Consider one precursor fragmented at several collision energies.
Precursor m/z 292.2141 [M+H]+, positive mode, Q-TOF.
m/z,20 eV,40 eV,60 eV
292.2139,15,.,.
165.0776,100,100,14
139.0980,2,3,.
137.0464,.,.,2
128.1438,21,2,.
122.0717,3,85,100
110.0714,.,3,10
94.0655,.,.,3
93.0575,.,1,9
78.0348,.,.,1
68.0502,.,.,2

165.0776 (C7H9N4O+) dominates at low energy and 122.0717 (C6H8N3+) at high energy.
Question: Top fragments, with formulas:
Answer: 165.0776 C7H9N4O+; 128.1438 C8H18N+; 122.0717 C6H8N3+; 110.0714 C5H8N3+
Question: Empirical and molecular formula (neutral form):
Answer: C15H25N5O
Question: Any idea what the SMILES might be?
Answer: CC1CC1CN(C(=O)NCc1nnc2n1CCC2)C(C)C
Question: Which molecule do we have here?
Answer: 3-[(2-methylcyclopropyl)methyl]-3-(propan-2-yl)-1-({5H,6H,7H-pyrrolo[2,1-c][1,2,4]triazol-3-yl}methyl)urea
